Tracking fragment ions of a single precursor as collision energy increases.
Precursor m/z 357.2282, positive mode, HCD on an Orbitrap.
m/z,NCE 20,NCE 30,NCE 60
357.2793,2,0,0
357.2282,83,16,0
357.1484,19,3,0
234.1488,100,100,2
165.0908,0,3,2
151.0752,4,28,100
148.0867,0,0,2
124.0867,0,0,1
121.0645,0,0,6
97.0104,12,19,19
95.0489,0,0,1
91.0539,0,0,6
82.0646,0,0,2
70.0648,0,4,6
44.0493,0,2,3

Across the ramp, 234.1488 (C14H20NO2+) is the base peak at the low end and 151.0752 (C9H11O2+) at the high end.
{"adduct": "[M+H]+", "formula": "C20H28N4O2", "smiles": "COc1cc(CN2CCCC(N(C)c3ncc(C)cn3)C2)cc(OC)c1"}
